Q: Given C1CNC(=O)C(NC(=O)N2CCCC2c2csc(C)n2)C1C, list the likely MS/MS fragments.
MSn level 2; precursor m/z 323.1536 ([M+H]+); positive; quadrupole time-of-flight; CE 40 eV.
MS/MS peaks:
152.053 100 = C8H10NS+
195.059 32 = C9H11N2OS+
169.080 21 = C8H13N2S+
111.027 17 = C6H7S+
84.082 10 = C5H10N+
94.066 5 = C6H8N+
127.087 5 = C6H11N2O+
118.066 5
129.103 4 = C6H13N2O+
155.082 3 = C7H11N2O2+
77.039 3 = C6H5+
150.038 3 = C8H8NS+
167.065 3 = C8H11N2S+
100.022 3 = C4H6NS+
Collision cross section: 173.0
